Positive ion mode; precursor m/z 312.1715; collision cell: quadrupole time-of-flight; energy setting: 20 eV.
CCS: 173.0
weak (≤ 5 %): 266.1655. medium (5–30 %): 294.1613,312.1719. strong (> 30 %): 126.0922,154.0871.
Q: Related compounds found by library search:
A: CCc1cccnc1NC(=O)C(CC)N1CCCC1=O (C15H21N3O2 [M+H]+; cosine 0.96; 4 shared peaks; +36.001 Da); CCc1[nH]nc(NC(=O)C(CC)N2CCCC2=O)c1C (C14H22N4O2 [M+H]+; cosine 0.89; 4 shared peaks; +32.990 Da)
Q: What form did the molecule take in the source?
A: [M+H]+
Q: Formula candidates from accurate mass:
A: C11H21N9S (+0.5 ppm), C18H21N3O2 (+2.7 ppm), C11H18FN9O (+7.7 ppm); 25 CHNOPSFCl formulas within 10 ppm
Q: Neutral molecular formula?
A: C18H21N3O2
Q: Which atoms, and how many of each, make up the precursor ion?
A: C18H22N3O2+
Q: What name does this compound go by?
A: N-(6-methylquinolin-8-yl)-2-(2-oxopyrrolidin-1-yl)butanamide
Q: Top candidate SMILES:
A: CCC(C(=O)Nc1cc(C)cc2cccnc12)N1CCCC1=O
